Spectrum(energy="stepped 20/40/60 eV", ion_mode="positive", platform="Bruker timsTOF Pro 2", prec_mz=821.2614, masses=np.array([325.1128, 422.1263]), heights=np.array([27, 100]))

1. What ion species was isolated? [2M+Na]+
2. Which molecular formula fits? C19H21N5O3S
